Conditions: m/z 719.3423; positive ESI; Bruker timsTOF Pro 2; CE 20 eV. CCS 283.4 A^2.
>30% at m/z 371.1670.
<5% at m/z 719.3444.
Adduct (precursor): [2M+Na]+. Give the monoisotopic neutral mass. 348.1762. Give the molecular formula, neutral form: C18H22F2N4O.
